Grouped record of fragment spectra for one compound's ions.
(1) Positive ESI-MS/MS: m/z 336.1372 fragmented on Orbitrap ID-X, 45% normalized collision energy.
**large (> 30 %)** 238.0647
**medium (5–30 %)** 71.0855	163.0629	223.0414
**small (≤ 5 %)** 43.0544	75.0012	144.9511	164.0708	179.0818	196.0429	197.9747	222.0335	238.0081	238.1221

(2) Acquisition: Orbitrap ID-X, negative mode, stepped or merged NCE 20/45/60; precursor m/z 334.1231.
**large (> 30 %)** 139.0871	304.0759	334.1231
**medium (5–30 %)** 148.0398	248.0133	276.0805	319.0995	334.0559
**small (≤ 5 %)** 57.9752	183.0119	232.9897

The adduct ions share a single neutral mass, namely 335.1299 from 336.1372 as [M+H]+, 335.1304 from 334.1231 as [M-H]-.
Formula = C16H21N3O3S
Fragments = from the [M-H]- precursor, 319.0995 C15H17N3O3S-; 304.0759 C14H14N3O3S-; 276.0805 C13H14N3O2S-; 248.0133 C10H6N3O3S-
Smiles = CCC(CC)C(=O)Nc1nnc(-c2ccc(OC)c(OC)c2)s1
